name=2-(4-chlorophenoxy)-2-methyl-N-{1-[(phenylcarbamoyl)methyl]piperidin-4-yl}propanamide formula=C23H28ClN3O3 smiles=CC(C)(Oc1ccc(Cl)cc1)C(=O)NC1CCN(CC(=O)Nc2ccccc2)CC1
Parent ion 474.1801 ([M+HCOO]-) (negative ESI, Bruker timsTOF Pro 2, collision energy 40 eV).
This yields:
m_z <- c(92.050, 126.013, 126.996, 179.120, 221.083, 300.172, 342.139)
rel <- c(59, 42, 852, 37, 36, 224, 1000)
CCS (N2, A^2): 218.1
